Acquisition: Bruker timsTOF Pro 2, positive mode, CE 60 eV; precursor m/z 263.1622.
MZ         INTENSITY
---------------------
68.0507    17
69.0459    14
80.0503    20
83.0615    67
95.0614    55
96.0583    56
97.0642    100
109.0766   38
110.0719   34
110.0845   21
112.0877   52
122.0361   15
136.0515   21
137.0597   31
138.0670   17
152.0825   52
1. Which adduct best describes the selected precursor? [M+H]+
2. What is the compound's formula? C12H18N6O
3. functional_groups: urea, pyrazole
4. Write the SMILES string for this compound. Cc1nn(C)c(C)c1NC(=O)Nc1cc(C)n(C)n1
5. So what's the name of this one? 3-(1,5-dimethyl-1H-pyrazol-3-yl)-1-(1,3,5-trimethyl-1H-pyrazol-4-yl)urea
